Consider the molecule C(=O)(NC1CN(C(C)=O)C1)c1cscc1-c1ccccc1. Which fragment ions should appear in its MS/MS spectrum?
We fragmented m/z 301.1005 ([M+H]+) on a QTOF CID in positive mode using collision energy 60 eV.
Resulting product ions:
115.0552:100 153.0579:4 158.0193:2[C10H6S+] 159.0269:18[C10H7S+] 171.0275:4[C11H7S+] 186.0384:8[C11H8NS+] 187.0248:12
